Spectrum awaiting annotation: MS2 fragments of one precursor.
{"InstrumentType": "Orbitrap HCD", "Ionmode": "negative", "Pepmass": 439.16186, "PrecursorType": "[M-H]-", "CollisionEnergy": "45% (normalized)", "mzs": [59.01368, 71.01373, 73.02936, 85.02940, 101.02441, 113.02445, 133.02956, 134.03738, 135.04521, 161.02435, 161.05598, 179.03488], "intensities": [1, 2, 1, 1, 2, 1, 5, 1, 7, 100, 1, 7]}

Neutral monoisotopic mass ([M-H]-): 439.16186 + 1.0073 = 440.1691 Da
5 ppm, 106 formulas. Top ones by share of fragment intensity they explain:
C22H32O5S2 0.0 ppm, 100%
C12H22F2N10O6 -0.1 ppm, 100%
C17H25ClN8O4 +0.9 ppm, 100%
C22H24N4O6 -1.0 ppm, 100%
C21H28O10 +2.0 ppm, 100%
Rather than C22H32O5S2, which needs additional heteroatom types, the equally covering C21H28O10 is selected (+2.0 ppm, RDBE 8).
Going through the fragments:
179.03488 C9H7O4-, loss of C12H20O6; caffeate
161.02435 C9H5O3-, loss of C12H22O7
135.04521 C8H7O2-, loss of C13H20O8
133.02956 C8H5O2-, loss of C13H22O8
State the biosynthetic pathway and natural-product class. Shikimates and Phenylpropanoids; Phenylpropanoids (C6-C3); Cinnamic acids and derivatives
Our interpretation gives Grandidentoside (C21H28O10): O=C(C=Cc1ccc(O)c(O)c1)OC1C(OC2CCCCC2O)OC(CO)C(O)C1O
